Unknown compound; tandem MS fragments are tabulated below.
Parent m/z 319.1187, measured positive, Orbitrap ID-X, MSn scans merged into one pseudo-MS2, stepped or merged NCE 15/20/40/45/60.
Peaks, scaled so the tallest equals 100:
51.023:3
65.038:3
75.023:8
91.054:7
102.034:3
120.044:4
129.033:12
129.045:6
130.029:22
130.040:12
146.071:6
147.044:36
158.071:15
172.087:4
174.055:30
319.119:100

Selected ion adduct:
[M+H]+
Anyone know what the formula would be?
C18H14N4O2
2D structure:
O=C1c2ccccc2C(=O)N1CCn1ccc(-c2cccnc2)n1
